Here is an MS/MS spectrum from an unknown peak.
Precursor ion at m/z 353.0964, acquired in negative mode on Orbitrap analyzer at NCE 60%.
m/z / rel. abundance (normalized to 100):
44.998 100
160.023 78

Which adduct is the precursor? [M+HCOO]-. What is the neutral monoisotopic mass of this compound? 308.0983. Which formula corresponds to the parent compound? C18H16N2OS. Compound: N-(1-PHENYLETHYL)-6-(THIOPHEN-2-YL)PYRIDINE-3-CARBOXAMIDE. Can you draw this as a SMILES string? CC(NC(=O)c1ccc(-c2cccs2)nc1)c1ccccc1.
